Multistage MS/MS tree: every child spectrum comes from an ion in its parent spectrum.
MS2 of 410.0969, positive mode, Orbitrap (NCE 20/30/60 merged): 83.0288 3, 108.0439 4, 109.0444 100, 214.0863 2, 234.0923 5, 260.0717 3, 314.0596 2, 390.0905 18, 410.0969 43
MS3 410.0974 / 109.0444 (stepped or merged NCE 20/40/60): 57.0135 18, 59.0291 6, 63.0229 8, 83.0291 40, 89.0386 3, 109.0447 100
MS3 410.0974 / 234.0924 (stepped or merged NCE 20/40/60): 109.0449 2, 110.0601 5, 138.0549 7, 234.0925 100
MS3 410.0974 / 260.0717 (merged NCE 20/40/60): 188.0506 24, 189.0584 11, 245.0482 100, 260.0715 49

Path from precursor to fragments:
C21H17FN3O3S+, minus C14H11N3O3S gives C7H6F+
C21H17FN3O3S+, minus C8H4N2OS gives C13H13FNO2+
C21H17FN3O3S+, minus C7H6N2S gives C14H11FNO3+
Question: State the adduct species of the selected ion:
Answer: [M+H]+
Question: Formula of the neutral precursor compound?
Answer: C21H16FN3O3S
Question: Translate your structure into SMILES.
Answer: Cn1cc(OCc2ccc(F)cc2)c(=O)cc1C(=O)Nc1nc2ccccc2s1
